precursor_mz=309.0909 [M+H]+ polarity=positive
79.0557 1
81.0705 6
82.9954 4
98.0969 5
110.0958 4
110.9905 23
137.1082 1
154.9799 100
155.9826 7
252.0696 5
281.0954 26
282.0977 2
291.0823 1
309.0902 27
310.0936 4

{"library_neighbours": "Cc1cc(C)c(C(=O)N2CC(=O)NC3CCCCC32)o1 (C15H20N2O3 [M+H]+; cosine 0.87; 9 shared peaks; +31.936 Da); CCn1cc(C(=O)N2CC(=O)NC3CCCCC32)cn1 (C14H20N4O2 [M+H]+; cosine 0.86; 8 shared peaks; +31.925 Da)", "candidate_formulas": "C14H16N2O4S (+1.8 ppm), C17H12F4O (+3.9 ppm), C10H16N2O9 (-6.4 ppm), C8H16ClF3N4O3 (-8.7 ppm), C14H13FN2O5 (+9.0 ppm); 63 CHNOPSFCl formulas within 10 ppm", "formula": "C14H16N2O4S", "fragments": "281.0954 C13H17N2O3S+; 154.9799 C6H3O3S+; 110.9905 C5H3OS+", "smiles": "C12CCCCC1NC(=O)CN2C(=O)c1ccc(C(=O)O)s1", "name": "5-(3-oxo-decahydroquinoxaline-1-carbonyl)thiophene-2-carboxylic acid", "instrument": "Bruker timsTOF Pro 2", "collision_energy": "20/40/60 eV combined", "ccs": "194.2"}
